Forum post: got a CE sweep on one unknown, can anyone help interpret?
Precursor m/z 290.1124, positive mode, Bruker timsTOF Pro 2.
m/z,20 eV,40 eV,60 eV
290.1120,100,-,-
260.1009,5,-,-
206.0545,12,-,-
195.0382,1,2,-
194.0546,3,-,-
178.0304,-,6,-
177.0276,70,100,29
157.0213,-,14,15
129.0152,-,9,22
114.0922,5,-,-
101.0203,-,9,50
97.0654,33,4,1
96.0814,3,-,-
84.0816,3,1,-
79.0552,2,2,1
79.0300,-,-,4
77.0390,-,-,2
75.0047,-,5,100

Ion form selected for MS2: [M+H]+. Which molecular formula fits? C14H15N3O4. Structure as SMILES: Cc1nc(C(C)(C)NC(=O)c2ccc(C(=O)O)cc2)no1.
